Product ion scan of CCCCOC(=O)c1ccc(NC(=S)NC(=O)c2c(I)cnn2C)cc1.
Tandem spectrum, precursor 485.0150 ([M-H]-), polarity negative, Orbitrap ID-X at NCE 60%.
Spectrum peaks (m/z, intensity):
ms2 <- data.frame(m_z = c(41.9980, 57.9751, 126.9043, 135.0318, 161.0348, 179.9307, 206.9409, 217.0976),
  intensity = c(999, 52, 189, 54, 51, 118, 48, 77))
